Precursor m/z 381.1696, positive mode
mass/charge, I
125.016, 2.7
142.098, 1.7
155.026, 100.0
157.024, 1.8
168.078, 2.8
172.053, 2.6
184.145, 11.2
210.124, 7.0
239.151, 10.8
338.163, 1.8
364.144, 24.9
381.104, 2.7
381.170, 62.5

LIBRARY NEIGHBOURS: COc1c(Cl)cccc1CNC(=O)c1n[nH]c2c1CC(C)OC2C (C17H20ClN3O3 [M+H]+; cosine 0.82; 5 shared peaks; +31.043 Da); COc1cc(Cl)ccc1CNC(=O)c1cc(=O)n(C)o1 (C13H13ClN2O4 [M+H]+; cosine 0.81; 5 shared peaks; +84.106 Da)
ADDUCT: [M+H]+
CANDIDATE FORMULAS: C18H25ClN4O3 (+2.1 ppm), C14H29N4O4PS (-6.3 ppm), C15H29ClN4O3S (-6.7 ppm); 102 CHNOPSFCl formulas within 10 ppm
FORMULA: C18H25ClN4O3
PRECURSOR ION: C18H26ClN4O3+
RDBE: 8
SMILES: c1cc(Cl)cc(CNC(=O)N2CCC3C(C2)NC(=O)N3C(C)C)c1OC
INSTRUMENT: Bruker timsTOF Pro 2
COLLISION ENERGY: 20 eV
CCS: 180.6
